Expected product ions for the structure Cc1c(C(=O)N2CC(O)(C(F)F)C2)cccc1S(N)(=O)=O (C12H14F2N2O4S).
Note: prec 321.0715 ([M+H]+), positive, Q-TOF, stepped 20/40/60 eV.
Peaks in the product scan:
> 321.072 | 100 C12H15F2N2O4S+
> 304.045 | 20 C12H12F2NO4S+
> 240.083 | 76 C12H12F2NO2+
> 198.022 | 7 C8H8NO3S+
> 180.996 | 9 C8H5O3S+
> 146.060 | 36 C9H8NO+
> 119.049 | 7 C8H7O+
> 118.065 | 7 C8H8N+
> 117.034 | 39 C8H5O+
> 105.034 | 9 C7H5O+
> 91.055 | 21 C7H7+
> 89.039 | 19 C7H5+
